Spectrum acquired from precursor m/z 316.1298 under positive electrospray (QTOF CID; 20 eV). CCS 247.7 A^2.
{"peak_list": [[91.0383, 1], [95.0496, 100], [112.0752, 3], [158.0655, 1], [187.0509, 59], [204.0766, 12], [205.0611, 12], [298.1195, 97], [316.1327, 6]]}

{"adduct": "[M+H]+", "formula": "C16H17N3O4", "smiles": "c1cc(C(=O)NC2CCCC2C(=O)O)ccc1-c1nnc(C)o1", "name": "rac-(1R,2S)-2-[4-(5-methyl-1,3,4-oxadiazol-2-yl)benzamido]cyclopentane-1-carboxylic acid"}
